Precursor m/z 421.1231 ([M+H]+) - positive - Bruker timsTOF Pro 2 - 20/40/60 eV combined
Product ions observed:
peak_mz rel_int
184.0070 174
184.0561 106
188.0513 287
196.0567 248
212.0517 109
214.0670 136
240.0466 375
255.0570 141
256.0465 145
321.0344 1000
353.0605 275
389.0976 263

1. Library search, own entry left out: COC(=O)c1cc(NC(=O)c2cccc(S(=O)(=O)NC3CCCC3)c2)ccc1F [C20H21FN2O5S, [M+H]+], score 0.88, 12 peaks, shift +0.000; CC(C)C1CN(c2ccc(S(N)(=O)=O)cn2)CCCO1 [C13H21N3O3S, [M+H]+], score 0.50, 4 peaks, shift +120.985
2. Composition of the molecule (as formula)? C20H21FN2O5S
3. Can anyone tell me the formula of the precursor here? C20H22FN2O5S+
4. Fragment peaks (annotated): 389.0976 C19H18FN2O4S+; 353.0605 C15H14FN2O5S+; 321.0344 C14H10FN2O4S+; 240.0466 C14H7FNO2+; 214.0670 C13H9FNO+; 212.0517 C13H7FNO+; 196.0567 C13H7FN+; 184.0561 C12H7FN+
5. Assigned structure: COC(=O)c1ccc(F)c(NC(=O)c2cccc(S(=O)(=O)NC3CCCC3)c2)c1
